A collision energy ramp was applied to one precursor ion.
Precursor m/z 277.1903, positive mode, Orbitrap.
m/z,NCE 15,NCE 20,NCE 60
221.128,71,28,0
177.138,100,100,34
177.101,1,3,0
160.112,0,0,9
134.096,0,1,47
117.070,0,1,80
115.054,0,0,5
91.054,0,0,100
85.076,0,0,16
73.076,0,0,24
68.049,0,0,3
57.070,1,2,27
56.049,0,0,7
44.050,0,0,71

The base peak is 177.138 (C11H17N2+) when the collision energy is low and 91.054 (C7H7+) when it is high.
Which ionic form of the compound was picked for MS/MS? [M+H]+
Anyone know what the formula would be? C16H24N2O2
Title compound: (S)-1-Boc-2-benzylpiperazine
Putative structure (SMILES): CC(C)(C)OC(=O)N1CCNCC1Cc1ccccc1
